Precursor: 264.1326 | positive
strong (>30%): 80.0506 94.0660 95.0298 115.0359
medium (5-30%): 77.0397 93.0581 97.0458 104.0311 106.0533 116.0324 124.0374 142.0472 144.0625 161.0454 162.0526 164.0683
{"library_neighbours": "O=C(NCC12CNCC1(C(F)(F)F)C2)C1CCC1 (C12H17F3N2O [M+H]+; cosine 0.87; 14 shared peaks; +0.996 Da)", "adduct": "[M+H]+", "formula": "C11H16F3N3O", "fragments": "164.0683 C7H9F3N+; 162.0526 C7H7F3N+; 161.0454 C7H6F3N+; 124.0374 C4H5F3N+; 115.0359 C6H5F2+; 104.0311 C4H4F2N+", "smiles": "NC1(C(=O)NCC23CNCC2(C(F)(F)F)C3)CC1", "instrument": "Bruker timsTOF Pro 2", "collision_energy": "60 eV", "ccs": "151.3"}
